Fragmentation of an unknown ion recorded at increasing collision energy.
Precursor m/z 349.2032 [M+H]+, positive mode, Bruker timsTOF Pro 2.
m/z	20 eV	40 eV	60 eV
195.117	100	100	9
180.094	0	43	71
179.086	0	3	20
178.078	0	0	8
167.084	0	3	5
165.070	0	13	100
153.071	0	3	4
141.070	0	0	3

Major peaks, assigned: 195.117 C15H15+; 180.094 C14H12+; 179.086 C14H11+
Neutral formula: C21H24N4O
Best-matching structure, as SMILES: Cc1ccc(C(NC(=O)CCCn2cncn2)c2ccccc2)cc1C
